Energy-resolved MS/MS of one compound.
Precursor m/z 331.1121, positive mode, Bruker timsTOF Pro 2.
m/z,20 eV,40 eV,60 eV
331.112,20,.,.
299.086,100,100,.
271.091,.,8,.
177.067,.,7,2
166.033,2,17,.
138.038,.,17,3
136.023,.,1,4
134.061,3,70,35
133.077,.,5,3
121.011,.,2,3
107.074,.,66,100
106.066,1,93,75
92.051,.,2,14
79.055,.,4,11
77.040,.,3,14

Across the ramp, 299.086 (C16H15N2O2S+) is the base peak at the low end and 107.074 (C7H9N+) at the high end.
{"adduct": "[M+H]+", "fragments": "299.086 C16H15N2O2S+; 166.033 C8H8NOS+; 138.038 C7H8NS+; 134.061 C8H8NO+; 107.074 C7H9N+; 106.066 C7H8N+; 92.051 C6H6N+; 77.040 C6H5+", "formula": "C17H18N2O3S", "smiles": "COC(=O)c1c(C2CC2)csc1NC(=O)Cc1ccc(C)nc1"}
